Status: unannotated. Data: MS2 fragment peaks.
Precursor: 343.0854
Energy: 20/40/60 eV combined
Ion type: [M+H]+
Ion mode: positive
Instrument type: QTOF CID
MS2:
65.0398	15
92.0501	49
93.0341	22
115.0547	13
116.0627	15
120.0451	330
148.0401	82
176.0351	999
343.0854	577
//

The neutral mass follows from [M+H]+ as 343.0854 - 1.0073 = 342.0781 Da.
Elemental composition C18H15ClN2O3 (+2.9 ppm, RDBE 12), picked from 103 formulas within 10 ppm.
Major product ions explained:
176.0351 C9H6NO3+, loss of C9H10ClN
148.0401 C8H6NO2+, loss of C10H10ClNO
120.0451 C7H6NO+, loss of C11H10ClNO2
92.0501 C6H6N+, loss of C12H10ClNO3
Here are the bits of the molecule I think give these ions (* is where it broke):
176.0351 *C(=O)c1cccc2c1oc(=O)n2C
148.0401 *c1cccc2c1oc(=O)n2C
Verdict: Cn1c(=O)oc2c(C(=O)N3CCc4c(Cl)cccc4C3)cccc21 (formula C18H15ClN2O3).
